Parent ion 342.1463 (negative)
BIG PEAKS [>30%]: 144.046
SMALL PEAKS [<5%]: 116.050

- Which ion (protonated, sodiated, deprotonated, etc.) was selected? [M-H]-
- What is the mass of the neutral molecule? 343.1532
- What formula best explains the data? C18H21N3O4
- Label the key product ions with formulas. 144.046 C9H6NO-
- Output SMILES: CNC(=O)C1(COC)CCCN1C(=O)c1cc2ccccc2c(=O)[nH]1
- Which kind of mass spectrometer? Bruker timsTOF Pro 2
- Energy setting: 40 eV
- CCS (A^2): 178.2
